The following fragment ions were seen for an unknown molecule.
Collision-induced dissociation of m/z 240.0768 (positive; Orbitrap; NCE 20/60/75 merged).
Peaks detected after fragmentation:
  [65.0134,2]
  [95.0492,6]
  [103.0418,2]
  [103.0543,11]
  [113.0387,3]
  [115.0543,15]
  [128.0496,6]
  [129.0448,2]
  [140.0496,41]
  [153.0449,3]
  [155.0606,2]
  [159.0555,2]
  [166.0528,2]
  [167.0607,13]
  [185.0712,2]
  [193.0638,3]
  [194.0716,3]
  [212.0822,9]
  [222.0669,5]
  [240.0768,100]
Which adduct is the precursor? [M+H]+
State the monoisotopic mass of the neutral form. 239.0695
Formula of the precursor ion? C13H10N3O2+
Interpreted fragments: 222.0669 C13H8N3O+; 212.0822 C12H10N3O+
What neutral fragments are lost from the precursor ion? H2O (water) to 222.0669, CO (carbon monoxide) to 212.0822
What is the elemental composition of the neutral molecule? C13H9N3O2
Substructure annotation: carboxylic acid, benzene ring, pyrazole, pyrimidine
Compound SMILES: O=C(O)c1cnn2c(-c3ccccc3)ccnc12
